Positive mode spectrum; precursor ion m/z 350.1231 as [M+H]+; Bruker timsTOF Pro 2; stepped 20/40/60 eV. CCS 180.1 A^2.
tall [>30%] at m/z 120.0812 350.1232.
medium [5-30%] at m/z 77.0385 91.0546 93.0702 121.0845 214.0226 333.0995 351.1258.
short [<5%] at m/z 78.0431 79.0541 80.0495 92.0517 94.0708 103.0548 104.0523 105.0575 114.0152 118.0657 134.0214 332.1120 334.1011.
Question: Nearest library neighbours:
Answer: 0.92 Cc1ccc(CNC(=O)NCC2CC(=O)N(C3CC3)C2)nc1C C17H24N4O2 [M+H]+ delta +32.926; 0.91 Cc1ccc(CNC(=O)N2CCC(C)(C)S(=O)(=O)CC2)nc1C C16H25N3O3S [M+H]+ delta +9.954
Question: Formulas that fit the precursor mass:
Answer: C13H24ClN5S2 (-1.0 ppm), C12H20ClN5O5 (+1.5 ppm), C16H14F3N5O (+2.2 ppm), C18H20FNO3S (+3.0 ppm), C18H23NO2S2 (-3.4 ppm); 78 CHNOPSFCl formulas within 10 ppm
Question: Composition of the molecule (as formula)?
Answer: C16H14F3N5O
Question: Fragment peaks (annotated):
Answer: 333.0995 C16H12F3N4O+; 214.0226 C8H3F3N3O+; 120.0812 C8H10N+; 91.0546 C7H7+; 77.0385 C6H5+
Question: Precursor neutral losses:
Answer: H3N (ammonia) to 333.0995
Question: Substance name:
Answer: N-[(3,5-dimethylpyridin-2-yl)methyl]-7-(trifluoromethyl)pyrazolo[1,5-a]pyrimidine-2-carboxamide
Question: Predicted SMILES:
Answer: FC(F)(F)c1ccnc2cc(C(=O)NCc3ncc(C)cc3C)nn12
